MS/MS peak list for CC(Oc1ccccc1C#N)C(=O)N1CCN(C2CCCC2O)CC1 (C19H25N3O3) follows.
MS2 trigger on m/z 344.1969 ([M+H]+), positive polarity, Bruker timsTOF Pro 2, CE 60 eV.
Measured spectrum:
strong [> 30 %] | 91.0551 [C7H7+] 96.0816 [C6H10N+] 114.0919 [C6H12NO+] 120.0450 [C7H6NO+] 146.0606 [C9H8NO+]
medium [5–30 %] | 80.0502 [C5H6N+] 97.0764 [C5H9N2+] 98.0608 [C5H8NO+] 99.0926 [C5H11N2+] 102.0346 [C7H4N+] 110.0970 [C7H12N+] 151.1238 [C9H15N2+]
Ion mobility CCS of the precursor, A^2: 178.6
